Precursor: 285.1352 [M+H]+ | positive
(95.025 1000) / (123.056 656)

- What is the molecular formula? C15H16N4O2
- Total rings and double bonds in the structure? 10
- Which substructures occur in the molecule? benzene ring, pyrazole
- Enter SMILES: CCOc1ccccc1-c1noc(-c2cnn(CC)c2)n1
- Instrument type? Bruker timsTOF Pro 2
- Energy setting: 40 eV
- CCS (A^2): 244.4
